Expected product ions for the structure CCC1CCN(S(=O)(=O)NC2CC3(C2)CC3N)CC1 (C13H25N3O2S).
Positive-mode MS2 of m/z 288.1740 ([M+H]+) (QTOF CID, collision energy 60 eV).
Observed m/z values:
MID (5–30 %)	67.054,79.054,94.066,96.082
HIGH (> 30 %)	77.039,80.050,81.057,114.128
CCS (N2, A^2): 170.0
